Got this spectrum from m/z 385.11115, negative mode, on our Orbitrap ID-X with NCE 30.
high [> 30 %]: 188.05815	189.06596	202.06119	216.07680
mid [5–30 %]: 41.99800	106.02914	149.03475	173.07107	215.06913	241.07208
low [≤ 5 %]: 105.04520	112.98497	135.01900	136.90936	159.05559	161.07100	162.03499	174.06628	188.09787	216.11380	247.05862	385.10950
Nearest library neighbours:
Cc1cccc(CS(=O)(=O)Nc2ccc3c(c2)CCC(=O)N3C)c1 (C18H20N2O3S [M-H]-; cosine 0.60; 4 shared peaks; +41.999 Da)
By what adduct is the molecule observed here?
[M-H]-
Identify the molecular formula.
C19H16F2N4O3
Q: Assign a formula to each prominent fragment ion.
241.07208 C12H9N4O2-; 216.07680 C11H10N3O2-; 202.06119 C10H8N3O2-; 188.05815 C10H8N2O2-; 41.99800 CNO-
Fingerprint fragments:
41.99800 = cyanate
Suggested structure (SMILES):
O=C(Cn1cc(-c2nc(C3CC3)no2)ccc1=O)NCc1ccc(F)cc1F
